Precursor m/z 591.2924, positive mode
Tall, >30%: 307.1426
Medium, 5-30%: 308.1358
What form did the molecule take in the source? [2M+Na]+. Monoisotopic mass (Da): 284.1525. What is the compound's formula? C17H20N2O2. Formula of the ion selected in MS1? C34H40N4NaO4+. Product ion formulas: 307.1426 C17H20N2NaO2+. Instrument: Bruker timsTOF Pro 2. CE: 20/40/60 eV combined. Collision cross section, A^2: 235.6.
